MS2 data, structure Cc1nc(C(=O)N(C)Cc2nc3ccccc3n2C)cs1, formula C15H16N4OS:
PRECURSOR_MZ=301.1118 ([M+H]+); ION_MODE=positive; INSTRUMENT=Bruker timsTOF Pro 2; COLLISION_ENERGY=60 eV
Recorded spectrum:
# Mass, height
77.0398, 0.203
92.0509, 0.120
103.0428, 0.217
117.0581, 0.106
118.0660, 0.114
126.0021, 0.140
128.0502, 0.177
145.0768, 1.000
Ion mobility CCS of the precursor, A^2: 170.7
